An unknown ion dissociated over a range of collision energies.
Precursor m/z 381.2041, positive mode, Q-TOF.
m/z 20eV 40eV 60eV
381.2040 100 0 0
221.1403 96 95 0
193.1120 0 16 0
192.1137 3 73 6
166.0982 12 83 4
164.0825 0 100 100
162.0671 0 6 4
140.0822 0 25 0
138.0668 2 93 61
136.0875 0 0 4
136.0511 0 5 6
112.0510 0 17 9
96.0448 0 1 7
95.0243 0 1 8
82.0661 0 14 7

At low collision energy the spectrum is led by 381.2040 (C20H25N6O2+); at high energy, 164.0825 (C8H10N3O+) takes over.
Question: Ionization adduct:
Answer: [M+H]+
Question: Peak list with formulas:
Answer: 221.1403 C11H17N4O+; 192.1137 C10H14N3O+; 166.0982 C8H12N3O+; 164.0825 C8H10N3O+; 140.0822 C6H10N3O+; 138.0668 C6H8N3O+; 82.0661 C5H8N+
Question: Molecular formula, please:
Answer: C20H24N6O2
Question: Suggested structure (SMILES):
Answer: CCOc1ccnc(N2CCN(Cc3nc4ccccc4c(=O)n3C)CC2)n1
